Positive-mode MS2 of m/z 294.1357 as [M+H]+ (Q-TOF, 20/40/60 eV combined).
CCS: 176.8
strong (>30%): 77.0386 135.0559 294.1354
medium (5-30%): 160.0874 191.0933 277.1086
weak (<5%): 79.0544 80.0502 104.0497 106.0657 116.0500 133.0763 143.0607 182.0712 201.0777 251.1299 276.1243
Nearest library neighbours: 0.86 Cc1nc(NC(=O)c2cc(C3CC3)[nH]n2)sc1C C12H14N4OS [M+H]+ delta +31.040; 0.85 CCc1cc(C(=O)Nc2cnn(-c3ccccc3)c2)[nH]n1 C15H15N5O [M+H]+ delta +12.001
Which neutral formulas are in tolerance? C16H15N5O (+2.6 ppm), C12H21ClFN3O2 (-7.5 ppm), C13H25ClNO2P (-9.3 ppm); 23 CHNOPSFCl formulas within 10 ppm
Proposed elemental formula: C16H15N5O
Which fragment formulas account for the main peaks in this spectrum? 277.1086 C16H13N4O+, 160.0874 C9H10N3+, 135.0559 C7H7N2O+, 77.0386 C6H5+
Predicted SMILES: O=C(Nc1cnn(-c2ccccc2)c1)c1cc(C2CC2)[nH]n1
